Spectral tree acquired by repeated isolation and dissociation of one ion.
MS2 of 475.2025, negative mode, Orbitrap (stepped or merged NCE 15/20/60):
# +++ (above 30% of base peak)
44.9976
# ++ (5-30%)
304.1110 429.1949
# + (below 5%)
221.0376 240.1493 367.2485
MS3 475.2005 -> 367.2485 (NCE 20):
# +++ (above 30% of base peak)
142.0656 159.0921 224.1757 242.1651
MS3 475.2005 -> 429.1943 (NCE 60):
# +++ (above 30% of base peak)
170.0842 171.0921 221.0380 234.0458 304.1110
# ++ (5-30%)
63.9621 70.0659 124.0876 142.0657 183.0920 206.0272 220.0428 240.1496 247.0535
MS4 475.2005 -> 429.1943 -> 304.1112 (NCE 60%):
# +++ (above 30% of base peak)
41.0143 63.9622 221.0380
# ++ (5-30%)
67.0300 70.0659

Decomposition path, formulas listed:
C23H31N4O5S- -(CO4S)-> C22H31N4O-
C23H31N4O5S- -(CH2O2)-> C22H29N4O3S- -(C7H11NO)-> C15H18N3O2S-
Q: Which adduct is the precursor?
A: [M+HCOO]-
Q: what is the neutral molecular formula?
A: C22H30N4O3S
Q: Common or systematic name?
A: N-CYCLOHEXYL-4-(4-METHYL-1,1-DIOXIDO-5-PHENYL-3-ISOTHIAZOLYL)-1,4-DIAZEPANE-1-CARBOXAMIDE
Q: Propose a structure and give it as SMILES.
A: CC1=C(c2ccccc2)S(=O)(=O)N=C1N1CCCN(C(=O)NC2CCCCC2)CC1
